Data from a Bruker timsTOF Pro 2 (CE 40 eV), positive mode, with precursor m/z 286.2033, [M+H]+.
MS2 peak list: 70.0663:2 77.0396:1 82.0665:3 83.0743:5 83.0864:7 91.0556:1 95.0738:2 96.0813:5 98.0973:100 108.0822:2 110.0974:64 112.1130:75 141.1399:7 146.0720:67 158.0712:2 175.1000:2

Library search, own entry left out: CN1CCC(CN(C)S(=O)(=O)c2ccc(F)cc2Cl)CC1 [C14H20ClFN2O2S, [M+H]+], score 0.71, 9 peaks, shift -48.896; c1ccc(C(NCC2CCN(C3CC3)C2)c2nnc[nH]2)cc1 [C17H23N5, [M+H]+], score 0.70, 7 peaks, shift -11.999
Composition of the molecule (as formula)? C16H23N5
SMILES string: n1cn(-c2ccccc2)c(CNC2CCNCCC2C)n1
